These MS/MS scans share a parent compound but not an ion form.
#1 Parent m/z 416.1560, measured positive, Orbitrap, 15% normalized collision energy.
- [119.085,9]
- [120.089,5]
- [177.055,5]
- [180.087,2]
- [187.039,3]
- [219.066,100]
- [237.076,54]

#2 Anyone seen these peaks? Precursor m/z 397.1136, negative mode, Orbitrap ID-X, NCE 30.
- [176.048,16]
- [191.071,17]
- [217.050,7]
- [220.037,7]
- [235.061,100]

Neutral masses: 398.1222 from 416.1560 as [M+NH4]+, 398.1209 from 397.1136 as [M-H]-.
Question: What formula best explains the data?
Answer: C18H22O10
Question: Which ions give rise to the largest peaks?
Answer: from the [M+NH4]+ precursor, 237.076 C12H13O5+, 219.066 C12H11O4+, 187.039 C11H7O3+, 177.055 C10H9O3+, 119.085 C9H11+
Question: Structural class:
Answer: Organooxygen compounds / Carbohydrates and carbohydrate conjugates
Question: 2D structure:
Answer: COc1c(OC2OC(CO)C(O)C(O)C2O)c(CCC(=O)O)cc2ccoc12
Question: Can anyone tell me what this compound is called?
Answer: Cnidioside B
